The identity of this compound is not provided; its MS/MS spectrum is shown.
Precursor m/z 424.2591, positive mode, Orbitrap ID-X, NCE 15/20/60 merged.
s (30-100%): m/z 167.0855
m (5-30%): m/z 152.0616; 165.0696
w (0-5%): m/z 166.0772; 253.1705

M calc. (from [M+H]+): 424.2591 - 1.0073 = 423.2518 Da
My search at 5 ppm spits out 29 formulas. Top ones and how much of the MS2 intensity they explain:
C23H35F2N3S -0.4 ppm, 91%
C25H33N3O3 -0.9 ppm, 100%
C19H34N7O2P +1.6 ppm, 91%
C18H33N9OS -2.5 ppm, 91%
C18H30FN9O2 +2.8 ppm, 91%
Taking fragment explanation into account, C25H33N3O3 ranks highest (-0.9 ppm; RDBE 11).
Given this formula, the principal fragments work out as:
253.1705 C17H21N2+, loss of C8H13NO3
167.0855 C13H11+, loss of C12H23N3O3
166.0772 C13H10+, loss of C12H24N3O3
165.0696 C13H9+, loss of C12H25N3O3
Cleaved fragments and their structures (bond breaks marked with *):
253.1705 *N1CCN(C(c2ccccc2)c2ccccc2)CC1
167.0855 *C(c1ccccc1)c1ccccc1
166.0772 *C(c1ccccc1)c1ccccc1
165.0696 *C(c1ccccc1)c1ccccc1
The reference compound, C(=O)(OC)C(NC(=O)N1CCN(C(c2ccccc2)c2ccccc2)CC1)C(C)CC, has the formula C25H33N3O3.
